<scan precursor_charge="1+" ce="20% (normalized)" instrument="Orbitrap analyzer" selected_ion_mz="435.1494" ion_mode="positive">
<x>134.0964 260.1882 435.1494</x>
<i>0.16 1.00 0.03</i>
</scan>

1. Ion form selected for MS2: [M+H]+
2. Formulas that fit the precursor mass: C17H27ClF4N2O2S (+0.8 ppm), C23H28ClO4P (+1.7 ppm), C15H26F3N2O7P (-2.0 ppm), C22H27ClN2O3S (-2.2 ppm), C16H30F3N2O2PS2 (-4.0 ppm); 117 CHNOPSFCl formulas within 5 ppm
3. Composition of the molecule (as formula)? C22H27ClN2O3S
4. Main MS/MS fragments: 260.1882 C16H24N2O+; 134.0964 C9H12N+
5. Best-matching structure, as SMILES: Cc1ccc(N(CC(=O)NC2CCCCC2)S(=O)(=O)c2ccc(Cl)cc2)cc1C
